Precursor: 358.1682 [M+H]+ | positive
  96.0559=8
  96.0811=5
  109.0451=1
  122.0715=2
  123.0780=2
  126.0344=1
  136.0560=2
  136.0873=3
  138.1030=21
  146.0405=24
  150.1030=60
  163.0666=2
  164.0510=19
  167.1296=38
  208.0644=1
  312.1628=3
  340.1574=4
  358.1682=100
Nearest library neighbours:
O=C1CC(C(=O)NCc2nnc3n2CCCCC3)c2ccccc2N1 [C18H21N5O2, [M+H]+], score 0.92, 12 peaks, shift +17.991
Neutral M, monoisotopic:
357.1601
Candidate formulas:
C18H20FN5O2 (+2.3 ppm), C21H19N5O (+5.5 ppm), C13H26F2N3O4P (-5.5 ppm), C15H24FN5O2S (-7.1 ppm); 53 CHNOPSFCl formulas within 10 ppm
MolecularFormula:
C18H20FN5O2
MS2 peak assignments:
167.1296 C8H15N4+, 150.1030 C8H12N3+, 146.0405 C9H5FN+
Output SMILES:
O=C1CC(C(=O)NCc2nnc3n2CCCCC3)c2ccc(F)cc2N1
Instrument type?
Bruker timsTOF Pro 2
Which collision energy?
stepped 20/40/60 eV
Collision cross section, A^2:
180.8
